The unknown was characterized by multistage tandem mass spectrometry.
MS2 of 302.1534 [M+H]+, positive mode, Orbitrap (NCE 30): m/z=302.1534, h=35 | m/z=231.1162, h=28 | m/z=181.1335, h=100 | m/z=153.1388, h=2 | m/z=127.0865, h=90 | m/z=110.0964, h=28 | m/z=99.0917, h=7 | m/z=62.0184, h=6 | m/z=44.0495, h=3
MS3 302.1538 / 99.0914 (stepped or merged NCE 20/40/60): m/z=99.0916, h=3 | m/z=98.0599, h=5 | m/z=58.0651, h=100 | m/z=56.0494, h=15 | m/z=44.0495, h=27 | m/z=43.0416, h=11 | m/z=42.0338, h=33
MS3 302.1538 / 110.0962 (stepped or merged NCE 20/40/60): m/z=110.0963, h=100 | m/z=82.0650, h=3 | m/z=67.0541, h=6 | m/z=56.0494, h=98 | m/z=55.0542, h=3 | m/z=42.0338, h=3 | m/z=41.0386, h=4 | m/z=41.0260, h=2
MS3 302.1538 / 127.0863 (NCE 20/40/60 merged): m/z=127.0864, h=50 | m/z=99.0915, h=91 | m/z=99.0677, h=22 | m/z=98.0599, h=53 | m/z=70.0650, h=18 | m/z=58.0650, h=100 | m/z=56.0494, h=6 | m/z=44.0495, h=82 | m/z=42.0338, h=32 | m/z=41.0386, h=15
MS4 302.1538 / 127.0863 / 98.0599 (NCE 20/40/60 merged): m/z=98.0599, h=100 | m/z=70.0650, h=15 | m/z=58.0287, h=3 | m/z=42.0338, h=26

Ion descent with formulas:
C13H24N3O3S+, minus C8H13NO3S gives C5H11N2+
C13H24N3O3S+, minus C6H12N2O3S gives C7H12N+
C13H24N3O3S+, minus C7H13NO2S gives C6H11N2O+, minus CH3N gives C5H8NO+
1. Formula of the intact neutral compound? C13H23N3O3S
2. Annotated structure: N1(C)CCC(N2CCC(NS(=O)(=O)C3CC3)CC2)C1=O
3. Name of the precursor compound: N-[1-(1-methyl-2-oxopyrrolidin-3-yl)piperidin-4-yl]cyclopropanesulfonamide
